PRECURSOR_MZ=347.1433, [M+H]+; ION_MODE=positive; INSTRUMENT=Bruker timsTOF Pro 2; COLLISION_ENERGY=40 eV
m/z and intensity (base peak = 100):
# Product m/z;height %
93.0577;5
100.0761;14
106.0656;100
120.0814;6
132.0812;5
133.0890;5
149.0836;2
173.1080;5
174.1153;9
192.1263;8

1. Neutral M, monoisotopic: 346.1351
2. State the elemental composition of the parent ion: C18H23N2O3S+
3. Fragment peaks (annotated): 192.1263 C11H16N2O+, 174.1153 C11H14N2+, 133.0890 C9H11N+, 132.0812 C9H10N+, 120.0814 C8H10N+, 106.0656 C7H8N+, 100.0761 C5H10NO+, 93.0577 C6H7N+
4. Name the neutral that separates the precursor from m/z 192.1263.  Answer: C7H7O2S
5. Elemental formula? C18H22N2O3S
6. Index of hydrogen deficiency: 9
7. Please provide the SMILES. CC(=O)NCCCN(c1ccccc1)S(=O)(=O)c1cccc(C)c1
